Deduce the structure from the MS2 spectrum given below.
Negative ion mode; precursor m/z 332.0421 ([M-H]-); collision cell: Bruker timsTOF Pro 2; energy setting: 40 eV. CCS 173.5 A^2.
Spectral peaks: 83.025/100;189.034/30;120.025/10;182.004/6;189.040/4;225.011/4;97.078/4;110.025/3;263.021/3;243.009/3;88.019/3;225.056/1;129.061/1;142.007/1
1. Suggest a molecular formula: C13H11ClF3N3O2
2. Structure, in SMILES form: Cc1nc(C(NC(=O)C(C)(F)F)c2ccc(Cl)c(F)c2)no1
